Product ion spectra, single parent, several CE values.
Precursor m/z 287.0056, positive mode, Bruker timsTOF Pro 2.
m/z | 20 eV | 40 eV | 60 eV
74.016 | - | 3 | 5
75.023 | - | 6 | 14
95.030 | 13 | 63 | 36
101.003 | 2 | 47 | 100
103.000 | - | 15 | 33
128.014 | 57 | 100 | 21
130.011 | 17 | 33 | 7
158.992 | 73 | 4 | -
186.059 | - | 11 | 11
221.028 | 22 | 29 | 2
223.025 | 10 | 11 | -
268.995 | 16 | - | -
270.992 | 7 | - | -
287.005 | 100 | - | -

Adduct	[M+H]+
Formula	C11H8ClFN2O2S
Smiles	O=S(=O)(Nc1ccc(Cl)cn1)c1ccc(F)cc1
